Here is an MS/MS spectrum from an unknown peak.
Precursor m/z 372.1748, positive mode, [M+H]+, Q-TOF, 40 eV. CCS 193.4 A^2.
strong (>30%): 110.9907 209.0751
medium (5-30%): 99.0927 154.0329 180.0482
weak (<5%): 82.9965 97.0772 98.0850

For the [M+H]+ case the neutral comes to 372.1748 - 1.0073 = 371.1675 Da.
The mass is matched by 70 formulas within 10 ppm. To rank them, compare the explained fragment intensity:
C13H25N9S2 +0.2 ppm, 100%
C14H31Cl2N5S -0.5 ppm, 100%
C20H25N3O2S +2.1 ppm, 100%
Coverage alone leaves C20H25N3O2S and C13H25N9S2 tied. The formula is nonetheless C20H25N3O2S (+2.1 ppm, RDBE 10).
The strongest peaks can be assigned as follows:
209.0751 C10H13N2OS+, loss of C10H13NO
180.0482 C9H10NOS+, loss of C11H16N2O
154.0329 C7H8NOS+, loss of C13H18N2O
110.9907 C5H3OS+, loss of C15H23N3O
99.0927 C5H11N2+, loss of C15H15NO2S
Likely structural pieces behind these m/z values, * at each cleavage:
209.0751 *CN1CCN(C(=O)c2cccs2)CC1
180.0482 *CCN(CC*)C(=O)c1cccs1
110.9907 *C(=O)c1cccs1
99.0927 *CN1CCN(*)CC1
Structure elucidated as O=C(CN1CCN(C(=O)c2cccs2)CC1)NCCCc1ccccc1; its formula is C20H25N3O2S.
